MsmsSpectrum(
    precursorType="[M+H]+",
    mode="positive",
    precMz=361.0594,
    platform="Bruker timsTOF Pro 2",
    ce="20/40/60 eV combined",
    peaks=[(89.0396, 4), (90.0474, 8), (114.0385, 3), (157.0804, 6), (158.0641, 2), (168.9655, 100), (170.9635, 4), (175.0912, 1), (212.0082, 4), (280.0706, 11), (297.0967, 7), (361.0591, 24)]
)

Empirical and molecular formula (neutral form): C14H21BrN2O2S. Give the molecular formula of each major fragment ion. 168.9655 C7H6Br+; 157.0804 C7H13N2S+; 90.0474 C7H6+; 89.0396 C7H5+. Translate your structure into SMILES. CC(N)C1CCCN(S(=O)(=O)Cc2ccc(Br)cc2)C1.
